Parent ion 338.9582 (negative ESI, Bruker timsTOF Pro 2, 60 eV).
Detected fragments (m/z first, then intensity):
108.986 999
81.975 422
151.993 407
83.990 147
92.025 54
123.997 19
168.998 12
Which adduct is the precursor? [M-H]-
Monoisotopic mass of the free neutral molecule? 339.9656
What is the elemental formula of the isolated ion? C12H5ClFN4OS2-
Fragment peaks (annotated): 83.990 C3H2NS-; 81.975 C3NS-
Which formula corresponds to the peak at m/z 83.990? C3H2NS-
Anyone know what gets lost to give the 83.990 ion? C9H3ClFN3OS
Molecular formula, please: C12H6ClFN4OS2
Q: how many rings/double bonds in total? 11
Functional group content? amide, benzene ring, thiazole, aryl fluoride, aryl chloride
Which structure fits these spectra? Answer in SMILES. O=C(Nc1nnc(-c2c(F)cccc2Cl)s1)c1cscn1
